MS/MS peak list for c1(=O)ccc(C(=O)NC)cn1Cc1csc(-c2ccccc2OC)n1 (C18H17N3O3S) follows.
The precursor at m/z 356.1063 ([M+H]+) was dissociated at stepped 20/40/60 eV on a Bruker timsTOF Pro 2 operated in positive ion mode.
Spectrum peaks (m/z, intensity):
**big peaks, > 30 %** 204.049 [C11H10NOS+]
**mid-size peaks, 5–30 %** 356.107 [C18H18N3O3S+] 134.061 70.995 107.050 [C7H7O+] 206.046
CCS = 184.2
